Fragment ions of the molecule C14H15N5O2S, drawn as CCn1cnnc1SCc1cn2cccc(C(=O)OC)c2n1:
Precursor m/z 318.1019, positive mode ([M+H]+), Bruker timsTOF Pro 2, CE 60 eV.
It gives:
```
[68.9799, 12],
[78.0344, 8],
[92.0498, 37],
[103.0299, 39],
[104.0502, 41],
[105.0474, 15],
[117.0456, 15] = C7H5N2+,
[129.0452, 8] = C8H5N2+,
[130.0532, 19] = C8H6N2+,
[131.0248, 61] = C7H3N2O+,
[131.0612, 49] = C8H7N2+,
[134.0068, 15],
[161.0181, 92] = C8H5N2S+,
[163.0514, 100] = C8H7N2O2+,
[189.0127, 95] = C9H5N2OS+,
[189.0669, 38] = C10H9N2O2+
```
CCS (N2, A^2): 167.9
